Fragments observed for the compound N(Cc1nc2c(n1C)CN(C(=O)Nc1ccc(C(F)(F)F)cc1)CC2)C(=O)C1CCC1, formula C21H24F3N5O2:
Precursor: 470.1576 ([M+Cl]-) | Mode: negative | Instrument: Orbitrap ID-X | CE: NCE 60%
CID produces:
Abundant [over 30%]: [41.9980 [CNO-], 98.0604 [C5H8NO-], 133.0637 [C7H7N3-], 148.0872 [C8H10N3-], 160.0369 [C7H5F3N-], 186.0161]
Less abundant [5 to 30%]: [117.0449 [C7H5N2-], 245.1400 [C13H17N4O-], 247.1553 [C13H19N4O-]]
